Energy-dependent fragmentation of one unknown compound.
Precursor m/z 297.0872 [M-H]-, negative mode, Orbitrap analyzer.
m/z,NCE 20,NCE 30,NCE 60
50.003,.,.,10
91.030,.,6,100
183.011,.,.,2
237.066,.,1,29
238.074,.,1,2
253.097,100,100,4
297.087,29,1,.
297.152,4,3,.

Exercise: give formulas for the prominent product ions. 253.097 C15H13N2O2-; 237.066 C14H9N2O2-
Identify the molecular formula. C16H14N2O4
Write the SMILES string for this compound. CC(C)c1ccc2oc3nc(N)c(C(=O)O)cc3c(=O)c2c1
What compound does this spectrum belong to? amlexanox
